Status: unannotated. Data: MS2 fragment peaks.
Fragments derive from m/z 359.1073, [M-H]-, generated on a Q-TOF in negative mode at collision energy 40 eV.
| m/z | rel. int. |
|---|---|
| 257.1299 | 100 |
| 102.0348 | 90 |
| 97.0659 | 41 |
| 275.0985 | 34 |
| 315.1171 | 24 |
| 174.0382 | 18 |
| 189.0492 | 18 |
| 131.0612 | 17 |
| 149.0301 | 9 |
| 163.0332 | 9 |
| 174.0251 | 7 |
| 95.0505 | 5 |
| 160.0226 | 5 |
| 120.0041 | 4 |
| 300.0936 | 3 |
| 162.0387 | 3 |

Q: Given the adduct [M-H]-, what is the neutral mass? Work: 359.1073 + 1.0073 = 360.1146 Da.
Even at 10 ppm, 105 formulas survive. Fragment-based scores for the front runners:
C18H20N2O4S +0.6 ppm, 96%
C11H20N8O2S2 -1.4 ppm, 82%
C15H21FN2O5S -2.6 ppm, 89%
C13H21ClN6O2S +2.9 ppm, 96%
C12H21N6O3PS +3.4 ppm, 96%
Fragment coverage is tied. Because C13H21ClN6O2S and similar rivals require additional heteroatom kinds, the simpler C18H20N2O4S is chosen (+0.6 ppm; RDBE 10).
Fragment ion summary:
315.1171 C17H19N2O2S-, loss of carbon dioxide (CO2)
189.0492 C10H9N2S-, loss of C8H10O4
174.0382 C10H8NS-, loss of C8H11NO4
160.0226 C9H6NS-, loss of C9H13NO4
102.0348 C7H4N-, loss of C11H15NO4S
97.0659 C6H9O-, loss of C12H10N2O3S
95.0505 C6H7O-, loss of C12H12N2O3S
Structural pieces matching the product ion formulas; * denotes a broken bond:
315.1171 *c1csc(-c2cccc(CNC(=O)C3(O)CCCCC3)c2)n1
189.0492 *NCc1cccc(-c2nc(*)cs2)c1
174.0382 *Cc1cccc(-c2nc(*)cs2)c1
160.0226 *c1cccc(-c2nc(*)cs2)c1
Matched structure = 2-(3-{[(1-hydroxycyclohexyl)formamido]methyl}phenyl)-1,3-thiazole-4-carboxylic acid, C18H20N2O4S, O=C(O)c1csc(-c2cccc(CNC(=O)C3(O)CCCCC3)c2)n1
